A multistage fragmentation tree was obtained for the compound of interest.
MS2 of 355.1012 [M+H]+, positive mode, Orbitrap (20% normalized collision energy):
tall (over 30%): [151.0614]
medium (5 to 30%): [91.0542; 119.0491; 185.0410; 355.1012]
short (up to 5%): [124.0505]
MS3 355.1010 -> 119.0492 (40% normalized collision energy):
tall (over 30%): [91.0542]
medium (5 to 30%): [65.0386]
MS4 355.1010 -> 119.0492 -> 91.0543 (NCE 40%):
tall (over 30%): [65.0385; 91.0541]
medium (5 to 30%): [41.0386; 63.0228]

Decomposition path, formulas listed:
C15H14F3N4O3+ -(C7H7F3N4O2)-> C8H7O+ -(CO)-> C7H7+
{"formula": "C15H13F3N4O3", "smiles": "Cc1noc2ncnc(NC(CO)c3ccccc3OC(F)(F)F)c12"}
